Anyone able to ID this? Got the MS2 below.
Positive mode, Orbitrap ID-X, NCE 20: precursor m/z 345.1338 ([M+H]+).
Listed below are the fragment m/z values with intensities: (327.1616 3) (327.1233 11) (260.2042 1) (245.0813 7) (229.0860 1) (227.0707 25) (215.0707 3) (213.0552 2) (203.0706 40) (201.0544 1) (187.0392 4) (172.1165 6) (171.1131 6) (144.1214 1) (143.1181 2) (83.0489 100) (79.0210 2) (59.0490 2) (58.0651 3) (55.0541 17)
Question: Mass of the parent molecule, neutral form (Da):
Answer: 344.1260
Question: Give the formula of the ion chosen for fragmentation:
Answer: C19H21O6+
Question: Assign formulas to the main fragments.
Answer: 327.1233 C19H19O5+; 227.0707 C14H11O3+; 203.0706 C12H11O3+; 83.0489 C5H7O+; 55.0541 C4H7+
Question: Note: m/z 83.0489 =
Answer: C5H7O+
Question: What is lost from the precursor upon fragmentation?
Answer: H2O (water) to 327.1233
Question: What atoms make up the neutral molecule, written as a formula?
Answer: C19H20O6
Question: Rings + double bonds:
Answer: 10
Question: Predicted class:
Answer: Phenylpropanoids and polyketides > Coumarins and derivatives > Pyranocoumarins
Question: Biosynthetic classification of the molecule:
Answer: Shikimates and Phenylpropanoids > Coumarins
Question: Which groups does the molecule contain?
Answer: ester, alcohol, benzene ring
Question: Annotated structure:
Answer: CC=C(C)C(=O)OC1c2c(ccc3ccc(=O)oc23)OC(C)(C)C1O
Question: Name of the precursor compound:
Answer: Qianhucoumarin A
Question: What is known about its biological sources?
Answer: Peucedanum japonicum
